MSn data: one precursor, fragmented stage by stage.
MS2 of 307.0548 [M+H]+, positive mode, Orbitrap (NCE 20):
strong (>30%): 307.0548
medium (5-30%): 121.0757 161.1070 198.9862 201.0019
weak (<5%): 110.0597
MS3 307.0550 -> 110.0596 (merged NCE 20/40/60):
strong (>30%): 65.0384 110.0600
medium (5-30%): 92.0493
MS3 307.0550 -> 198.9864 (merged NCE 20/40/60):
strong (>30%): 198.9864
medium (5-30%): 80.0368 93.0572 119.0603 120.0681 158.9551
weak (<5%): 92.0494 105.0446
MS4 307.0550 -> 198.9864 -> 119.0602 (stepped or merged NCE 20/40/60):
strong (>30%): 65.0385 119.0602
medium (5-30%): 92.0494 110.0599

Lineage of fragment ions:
C13H16BrN4+ -(C6H8N2)-> C7H8BrN2+ -(BrH)-> C7H7N2+
Formula: C13H15BrN4
Smiles: Brc1cnn(CC2CN(Cc3ccccn3)C2)c1
